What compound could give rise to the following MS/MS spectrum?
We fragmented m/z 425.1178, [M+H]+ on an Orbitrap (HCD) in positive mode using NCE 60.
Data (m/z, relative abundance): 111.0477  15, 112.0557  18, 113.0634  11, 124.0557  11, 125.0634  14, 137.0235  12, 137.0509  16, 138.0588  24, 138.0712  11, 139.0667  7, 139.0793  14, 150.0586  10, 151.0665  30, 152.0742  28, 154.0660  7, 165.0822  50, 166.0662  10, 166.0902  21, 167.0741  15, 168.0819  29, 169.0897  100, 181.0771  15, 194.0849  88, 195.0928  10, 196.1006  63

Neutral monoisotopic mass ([M+H]+): 425.1178 - 1.0073 = 424.1105 Da
128 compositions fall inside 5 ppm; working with C19H21FN2O6S (+0.2 ppm; RDBE 10).
Working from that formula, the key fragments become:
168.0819 C9H11FNO+, loss of C10H11NO5S
165.0822 C9H10FN2+, loss of C10H12O6S
151.0665 C8H8FN2+, loss of C11H14O6S
137.0509 C7H6FN2+, loss of C12H16O6S
112.0557 C6H7FN+, loss of C13H15NO6S
The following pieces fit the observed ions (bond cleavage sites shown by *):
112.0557 *Nc1cc(*)cc(F)c1
Identified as CCOc1ccc(S(=O)(=O)Nc2cc(F)cc(N3CCOCC3)c2)cc1C(=O)O (molecular formula C19H21FN2O6S).
